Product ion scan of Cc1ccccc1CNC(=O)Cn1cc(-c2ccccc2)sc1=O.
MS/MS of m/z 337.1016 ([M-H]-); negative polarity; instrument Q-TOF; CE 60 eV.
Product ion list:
77.040	60	C6H5-
116.051	999	C8H6N-
133.012	100
134.021	47
135.026	53
135.030	22
160.024	107	C9H6NS-
161.031	56	C9H7NS-
162.039	203	C9H8NS-
173.071	51
173.074	23
176.017	43	C9H6NOS-
188.018	31	C10H6NOS-
257.112	21
CCS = 186.7
